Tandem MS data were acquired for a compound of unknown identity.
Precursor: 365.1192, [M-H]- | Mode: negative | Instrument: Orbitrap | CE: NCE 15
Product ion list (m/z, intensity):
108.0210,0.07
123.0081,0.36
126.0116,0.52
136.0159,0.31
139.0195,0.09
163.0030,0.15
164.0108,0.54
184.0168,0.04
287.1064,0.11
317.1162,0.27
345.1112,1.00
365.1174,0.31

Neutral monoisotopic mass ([M-H]-): 365.1192 + 1.0073 = 366.1265 Da
53 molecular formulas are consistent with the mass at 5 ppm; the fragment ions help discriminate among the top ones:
C12H17F3N6O4 +0.4 ppm, 100%
C22H19FO4 -0.7 ppm, 100%
C17H22F4O2S -3.2 ppm, 100%
Tie-break: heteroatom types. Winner C22H19FO4 (-0.7 ppm, RDBE 13); runner-up C12H17F3N6O4 needs more element kinds.
Major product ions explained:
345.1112 C22H17O4-, loss of hydrogen fluoride (FH)
317.1162 C21H17O3-, loss of CHFO
164.0108 C8H4O4-, loss of C14H14F
163.0030 C8H3O4-, loss of C14H15F
136.0159 C7H4O3-, loss of C15H14FO
Q: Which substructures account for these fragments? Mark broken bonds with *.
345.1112 *c1cc(OCc2cccc(-c3ccccc3C)c2)ccc1OCC(=O)O
164.0108 *Oc1ccc(OCC(=O)O)c(*)c1
163.0030 *Oc1ccc(OCC(=O)O)c(*)c1
Formula C22H19FO4 - structure O(CC(=O)O)c1ccc(OCc2cccc(-c3ccccc3C)c2)cc1F.
